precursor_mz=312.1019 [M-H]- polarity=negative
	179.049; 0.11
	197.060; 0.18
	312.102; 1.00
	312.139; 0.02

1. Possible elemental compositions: C12H21ClFNO5 (-0.2 ppm), C14H12FN7O (+1.4 ppm), C13H19N3O4S (-1.4 ppm), C11H13F2N7O2 (-2.2 ppm), C21H15NO2 (-3.5 ppm); 21 CHNOPSFCl formulas within 5 ppm
2. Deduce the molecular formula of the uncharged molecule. C21H15NO2
3. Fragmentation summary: 179.049 C13H7O-
4. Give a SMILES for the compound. Cc1ccc(NC(=O)c2cccc3c2-c2ccccc2C3=O)cc1
5. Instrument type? Orbitrap ID-X
6. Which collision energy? NCE 20%
